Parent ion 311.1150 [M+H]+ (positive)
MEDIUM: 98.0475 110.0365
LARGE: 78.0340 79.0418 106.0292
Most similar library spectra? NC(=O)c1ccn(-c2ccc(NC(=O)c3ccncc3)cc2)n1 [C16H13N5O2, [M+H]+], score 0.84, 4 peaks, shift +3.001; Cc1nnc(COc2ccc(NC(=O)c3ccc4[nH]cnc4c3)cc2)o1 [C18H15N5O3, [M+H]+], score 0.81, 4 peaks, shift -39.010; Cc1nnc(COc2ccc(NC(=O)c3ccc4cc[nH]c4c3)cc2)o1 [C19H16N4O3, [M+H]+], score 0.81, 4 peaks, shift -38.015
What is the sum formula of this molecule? C16H14N4O3
Determine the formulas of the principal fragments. 106.0292 C6H4NO+; 79.0418 C5H5N+; 78.0340 C5H4N+
SMILES: Cc1nnc(COc2ccc(NC(=O)c3ccncc3)cc2)o1
MS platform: Bruker timsTOF Pro 2
CE: 60 eV
